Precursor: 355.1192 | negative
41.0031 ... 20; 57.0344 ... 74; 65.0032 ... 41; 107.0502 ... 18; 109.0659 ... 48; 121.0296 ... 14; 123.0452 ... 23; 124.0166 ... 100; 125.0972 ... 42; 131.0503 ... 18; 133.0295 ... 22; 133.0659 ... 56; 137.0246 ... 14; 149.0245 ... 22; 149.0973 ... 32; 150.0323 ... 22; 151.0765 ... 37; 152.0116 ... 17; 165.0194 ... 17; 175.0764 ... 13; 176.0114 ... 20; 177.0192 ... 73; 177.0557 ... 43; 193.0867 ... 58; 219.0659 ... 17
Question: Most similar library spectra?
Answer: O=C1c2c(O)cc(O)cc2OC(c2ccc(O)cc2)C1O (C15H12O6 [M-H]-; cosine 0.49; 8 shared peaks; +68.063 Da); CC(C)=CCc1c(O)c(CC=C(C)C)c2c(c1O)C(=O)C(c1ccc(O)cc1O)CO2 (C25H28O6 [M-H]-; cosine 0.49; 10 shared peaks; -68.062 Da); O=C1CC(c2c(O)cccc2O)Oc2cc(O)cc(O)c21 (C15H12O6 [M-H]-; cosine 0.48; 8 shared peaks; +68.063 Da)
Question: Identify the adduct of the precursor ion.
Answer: [M-H]-
Question: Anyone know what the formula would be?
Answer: C20H20O6
Question: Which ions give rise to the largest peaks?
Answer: 193.0867 C11H13O3-, 177.0557 C10H9O3-, 177.0192 C9H5O4-, 151.0765 C9H11O2-, 149.0973 C10H13O-, 133.0659 C9H9O-, 124.0166 C6H4O3-, 109.0659 C7H9O-
Question: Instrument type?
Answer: Orbitrap ID-X
Question: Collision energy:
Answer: 60% (normalized)
